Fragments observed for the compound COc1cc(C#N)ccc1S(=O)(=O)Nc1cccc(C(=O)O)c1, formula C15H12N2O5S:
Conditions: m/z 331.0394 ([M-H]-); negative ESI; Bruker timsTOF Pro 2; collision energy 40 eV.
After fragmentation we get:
- W (≤ 5 %): 91.044; 135.034; 191.060
- M (5–30 %): 89.027; 92.051; 102.036; 132.033; 136.041; 272.026
- S (> 30 %): 133.018; 207.057; 208.065
CCS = 171.2
